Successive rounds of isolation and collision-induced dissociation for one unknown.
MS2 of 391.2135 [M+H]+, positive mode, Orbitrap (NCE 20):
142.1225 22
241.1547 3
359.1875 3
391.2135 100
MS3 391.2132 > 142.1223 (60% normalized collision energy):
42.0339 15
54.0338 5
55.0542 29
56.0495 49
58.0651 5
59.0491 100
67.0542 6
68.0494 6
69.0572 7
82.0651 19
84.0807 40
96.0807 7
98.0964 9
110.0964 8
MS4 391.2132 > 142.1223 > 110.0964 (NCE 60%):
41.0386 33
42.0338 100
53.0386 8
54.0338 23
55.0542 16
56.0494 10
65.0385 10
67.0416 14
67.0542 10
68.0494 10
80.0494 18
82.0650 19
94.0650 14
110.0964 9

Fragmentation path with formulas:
C20H28FN4O3+ -(C12H12FN3O2)-> C8H16NO+ -(CH4O)-> C7H12N+
- Which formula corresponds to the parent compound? C20H27FN4O3
- SMILES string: COCCN1CCCC1CNC(=O)CCc1nc(-c2ccc(C)c(F)c2)no1
